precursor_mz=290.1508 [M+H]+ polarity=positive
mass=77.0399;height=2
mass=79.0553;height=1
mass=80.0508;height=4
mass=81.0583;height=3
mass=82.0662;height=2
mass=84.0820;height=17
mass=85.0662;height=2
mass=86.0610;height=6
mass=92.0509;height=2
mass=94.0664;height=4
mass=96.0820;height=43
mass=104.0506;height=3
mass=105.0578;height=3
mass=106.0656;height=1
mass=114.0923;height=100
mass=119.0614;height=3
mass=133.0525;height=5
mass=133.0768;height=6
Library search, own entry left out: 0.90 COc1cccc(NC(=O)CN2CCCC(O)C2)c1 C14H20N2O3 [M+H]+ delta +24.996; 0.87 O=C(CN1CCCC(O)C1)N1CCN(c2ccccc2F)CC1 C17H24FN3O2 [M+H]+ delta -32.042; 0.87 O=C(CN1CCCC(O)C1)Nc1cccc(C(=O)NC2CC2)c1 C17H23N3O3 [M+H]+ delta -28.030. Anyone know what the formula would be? C15H19N3O3. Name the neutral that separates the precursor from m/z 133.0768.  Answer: C7H11NO3. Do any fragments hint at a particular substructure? 84.0820 = tetrahydropyridinium (piperidine type). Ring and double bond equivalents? 8. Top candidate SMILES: O=C1CN(C(=O)CN2CCCC(O)C2)c2ccccc2N1. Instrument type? Bruker timsTOF Pro 2. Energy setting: 60 eV. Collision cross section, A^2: 171.2.
